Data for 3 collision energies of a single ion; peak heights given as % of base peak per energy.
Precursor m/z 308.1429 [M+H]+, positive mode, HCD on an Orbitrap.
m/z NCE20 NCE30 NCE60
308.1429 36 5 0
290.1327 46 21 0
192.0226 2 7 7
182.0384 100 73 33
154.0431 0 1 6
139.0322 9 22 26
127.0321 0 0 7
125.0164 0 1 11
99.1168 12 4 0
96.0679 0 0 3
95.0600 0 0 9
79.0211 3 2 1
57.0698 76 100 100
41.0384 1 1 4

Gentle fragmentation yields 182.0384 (C7H8N3OS+) as the main ion, while stronger fragmentation makes 57.0698 (C4H9+) the main ion.
Q: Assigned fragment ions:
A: 290.1327 C15H20N3OS+; 182.0384 C7H8N3OS+; 139.0322 C6H7N2S+; 125.0164 C5H5N2S+; 99.1168 C7H15+; 57.0698 C4H9+
Q: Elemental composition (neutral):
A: C15H21N3O2S
Q: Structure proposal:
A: C(CCC)(CCC)C(=O)Nc1c(C)nc2sccn2c1=O
